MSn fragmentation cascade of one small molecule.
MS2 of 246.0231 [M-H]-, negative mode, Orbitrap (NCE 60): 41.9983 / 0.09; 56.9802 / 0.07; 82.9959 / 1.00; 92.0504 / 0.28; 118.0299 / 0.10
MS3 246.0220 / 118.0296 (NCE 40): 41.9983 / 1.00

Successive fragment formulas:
C12H8NO3S-, minus C5H4O2S gives C7H4NO-
1. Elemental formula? C12H9NO3S
2. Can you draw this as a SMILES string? O=C(O)c1ccc(NC(=O)c2cccs2)cc1
